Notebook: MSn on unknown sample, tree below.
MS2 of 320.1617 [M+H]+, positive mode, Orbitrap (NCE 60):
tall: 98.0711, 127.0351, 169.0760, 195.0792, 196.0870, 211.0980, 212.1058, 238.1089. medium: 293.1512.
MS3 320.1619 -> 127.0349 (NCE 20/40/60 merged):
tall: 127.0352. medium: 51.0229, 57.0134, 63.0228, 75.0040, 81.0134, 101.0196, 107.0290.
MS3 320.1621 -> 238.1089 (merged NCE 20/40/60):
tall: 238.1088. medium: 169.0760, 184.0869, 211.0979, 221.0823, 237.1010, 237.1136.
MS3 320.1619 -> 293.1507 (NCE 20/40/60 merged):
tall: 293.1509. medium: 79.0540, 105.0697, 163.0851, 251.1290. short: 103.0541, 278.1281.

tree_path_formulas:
C17H18N7+ -(CHN)-> C16H17N6+
Determine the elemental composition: C17H17N7
SMILES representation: Cc1cc(N)n(-c2ncnc3c2cnn3-c2cccc(C)c2C)n1
